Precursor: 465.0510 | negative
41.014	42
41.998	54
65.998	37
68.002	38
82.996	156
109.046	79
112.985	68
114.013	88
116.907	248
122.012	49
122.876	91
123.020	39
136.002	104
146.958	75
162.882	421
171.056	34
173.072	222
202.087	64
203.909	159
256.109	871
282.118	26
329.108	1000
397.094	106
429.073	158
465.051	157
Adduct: [M+Cl]-
Neutral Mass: 430.0821
Candidate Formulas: C21H19FN2O3S2 (-1.2 ppm), C13H13ClF2N10O3 (-3.0 ppm), C21H17ClF2N4S (-3.4 ppm), C18H20F2N2O4S2 (-3.9 ppm); 153 CHNOPSFCl formulas within 5 ppm
Formula: C21H19FN2O3S2
Fragments: 429.073 C21H18FN2O3S2-; 173.072 C10H9N2O-; 171.056 C10H7N2O-; 146.958 C4H3O2S2-; 109.046 C7H6F-; 82.996 C4H3S-; 41.998 CNO-
Smiles: C(=O)(Cc1ccc(F)cc1)Nc1ccc2c(c1)N(S(=O)(=O)c1cccs1)CCC2
Instrument: Orbitrap ID-X, MSn scans merged into one pseudo-MS2
Collision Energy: stepped or merged NCE 15/20/40/60
